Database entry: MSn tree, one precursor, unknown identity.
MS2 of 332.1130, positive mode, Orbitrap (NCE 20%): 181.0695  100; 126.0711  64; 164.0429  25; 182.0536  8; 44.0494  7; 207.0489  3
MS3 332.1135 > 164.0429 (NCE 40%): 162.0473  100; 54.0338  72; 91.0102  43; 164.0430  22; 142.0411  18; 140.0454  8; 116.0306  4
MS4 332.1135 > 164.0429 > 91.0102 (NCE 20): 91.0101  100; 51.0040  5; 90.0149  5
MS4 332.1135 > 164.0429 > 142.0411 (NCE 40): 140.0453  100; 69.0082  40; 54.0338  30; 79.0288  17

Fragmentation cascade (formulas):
C13H14F4N5O+ -(C8H9FN2O)-> C5H5F3N3+
ADDUCT: [M+H]+
FORMULA: C13H13F4N5O
SMILES: Cc1cccc(NC(=O)NC(C)c2nc(C(F)(F)F)n[nH]2)c1F
